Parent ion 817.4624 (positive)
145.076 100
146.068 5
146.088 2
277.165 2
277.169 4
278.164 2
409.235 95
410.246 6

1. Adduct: [2M+H]+
2. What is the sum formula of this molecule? C22H28N6O2
3. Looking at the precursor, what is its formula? C44H57N12O4+
4. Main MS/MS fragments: 409.235 C22H29N6O2+; 145.076 C9H9N2+
5. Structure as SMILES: N1(Cc2cnc3ccc(C)cn23)CCCC(n2ncc(N3CCC(O)C3)cc2=O)C1
6. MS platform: Bruker timsTOF Pro 2
7. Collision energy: 40 eV
8. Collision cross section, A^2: 277.3
